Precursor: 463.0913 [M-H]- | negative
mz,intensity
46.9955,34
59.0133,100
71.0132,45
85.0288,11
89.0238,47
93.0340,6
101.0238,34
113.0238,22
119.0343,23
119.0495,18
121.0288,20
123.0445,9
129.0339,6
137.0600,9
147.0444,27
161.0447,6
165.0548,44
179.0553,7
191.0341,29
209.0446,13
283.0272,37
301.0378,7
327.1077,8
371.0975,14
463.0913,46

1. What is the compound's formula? C18H24O12S
2. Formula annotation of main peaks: 89.0238 C3H5O3-; 71.0132 C3H3O2-; 59.0133 C2H3O2-
3. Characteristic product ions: 113.0238 = hexuronic-acid or hexose ring fragment, 59.0133 = acetate or sugar cross-ring ion
4. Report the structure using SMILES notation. CSC(=O)OCC1=CC(O)C2C(C(=O)O)=COC(OC3OC(CO)C(O)C(O)C3O)C12
5. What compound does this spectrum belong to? paederosidic acid
6. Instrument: Orbitrap ID-X
7. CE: stepped or merged NCE 20/30/60
